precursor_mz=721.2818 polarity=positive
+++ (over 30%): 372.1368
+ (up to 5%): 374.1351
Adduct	[2M+Na]+
Formula	C17H23N3O3S
Precursor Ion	C34H46N6NaO6S2+
Instrument	Bruker timsTOF Pro 2
Collision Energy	40 eV
Ccs	269.9
